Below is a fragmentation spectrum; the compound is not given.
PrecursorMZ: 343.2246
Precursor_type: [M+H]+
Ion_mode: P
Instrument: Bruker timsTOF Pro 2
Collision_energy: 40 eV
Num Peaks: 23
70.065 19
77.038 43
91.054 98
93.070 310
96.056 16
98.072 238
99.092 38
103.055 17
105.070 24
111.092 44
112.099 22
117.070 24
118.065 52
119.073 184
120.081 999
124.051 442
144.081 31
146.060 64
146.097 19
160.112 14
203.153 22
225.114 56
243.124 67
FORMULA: C18H26N6O
SMILES: CN1CCN(Cc2ccc(CNC(=O)Nc3ccn(C)n3)cc2)CC1
